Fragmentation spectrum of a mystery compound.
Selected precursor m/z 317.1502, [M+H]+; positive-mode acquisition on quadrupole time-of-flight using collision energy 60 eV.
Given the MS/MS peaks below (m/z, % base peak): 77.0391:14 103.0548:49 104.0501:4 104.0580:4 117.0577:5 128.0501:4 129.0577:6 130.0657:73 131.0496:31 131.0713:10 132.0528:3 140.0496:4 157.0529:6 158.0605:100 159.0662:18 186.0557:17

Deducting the [M+H]+ adduct from the precursor gives 317.1502 - 1.0073 = 316.1429 Da.
Accurate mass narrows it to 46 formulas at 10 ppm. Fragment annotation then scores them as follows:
C8H22FN6O4P +1.6 ppm, 72%
C17H20N2O4 +1.9 ppm, 95%
C8H25N6O3PS -5.4 ppm, 69%
C15H17FN6O -5.9 ppm, 85%
C7H19ClF2N10 -6.8 ppm, 66%
The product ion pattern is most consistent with C17H20N2O4 (mass error +1.9 ppm, RDBE 9).
Breaking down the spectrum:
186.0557 C11H8NO2+, loss of C6H13NO2
158.0605 C10H8NO+, loss of C7H13NO3
157.0529 C10H7NO+, loss of C7H14NO3
130.0657 C9H8N+, loss of C8H13NO4
77.0391 C6H5+, loss of C11H16N2O4
Fragment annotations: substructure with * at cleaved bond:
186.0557 *C(=O)c1ccc(-c2ccco2)nc1C
158.0605 *c1ccc(-c2ccco2)nc1C
157.0529 *c1ccc(-c2ccco2)nc1C
The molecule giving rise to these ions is CCC(C)(NC(=O)c1ccc(-c2ccco2)nc1C)C(=O)OC (C17H20N2O4).
